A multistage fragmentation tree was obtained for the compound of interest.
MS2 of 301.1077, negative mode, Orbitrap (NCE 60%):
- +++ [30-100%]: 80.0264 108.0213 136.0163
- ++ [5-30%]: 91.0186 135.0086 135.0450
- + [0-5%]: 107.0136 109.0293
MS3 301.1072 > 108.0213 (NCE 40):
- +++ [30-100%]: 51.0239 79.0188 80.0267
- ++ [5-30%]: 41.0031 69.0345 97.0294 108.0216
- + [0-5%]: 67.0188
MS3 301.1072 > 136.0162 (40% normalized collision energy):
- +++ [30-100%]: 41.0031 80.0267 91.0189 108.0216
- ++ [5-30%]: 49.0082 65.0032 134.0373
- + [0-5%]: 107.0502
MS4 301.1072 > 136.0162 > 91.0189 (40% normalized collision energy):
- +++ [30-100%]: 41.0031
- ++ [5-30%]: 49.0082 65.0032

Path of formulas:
C17H17O5- -(C11H13O3)-> C6H4O2-
C17H17O5- -(C10H13O2)-> C7H4O3- -(CHO2)-> C6H3O-
Which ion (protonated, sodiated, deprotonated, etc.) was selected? [M-H]-
Deduce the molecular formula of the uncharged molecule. C17H18O5
Which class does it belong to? Alpha-methyldeoxybenzoin flavonoids
SMILES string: COc1cc(OC)cc(C(C)C(=O)c2ccc(O)cc2O)c1
